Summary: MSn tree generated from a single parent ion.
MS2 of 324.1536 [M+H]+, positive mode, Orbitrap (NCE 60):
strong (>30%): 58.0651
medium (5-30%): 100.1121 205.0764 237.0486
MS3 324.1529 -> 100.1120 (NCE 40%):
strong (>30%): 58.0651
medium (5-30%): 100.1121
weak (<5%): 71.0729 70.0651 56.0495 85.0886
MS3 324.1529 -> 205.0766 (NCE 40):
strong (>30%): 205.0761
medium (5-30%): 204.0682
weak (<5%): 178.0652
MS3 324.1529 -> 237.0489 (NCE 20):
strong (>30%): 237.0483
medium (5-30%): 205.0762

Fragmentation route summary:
C19H22N3S+ -(C13H8N2S)-> C6H14N+
C19H22N3S+ -(C5H13NS)-> C14H9N2+
C19H22N3S+ -(C5H13N)-> C14H9N2S+
Formula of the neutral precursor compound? C19H21N3S. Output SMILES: CC(CN(C)C)CN1c2ccccc2Sc2ccc(C#N)cc21. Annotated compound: Cyamemazine.
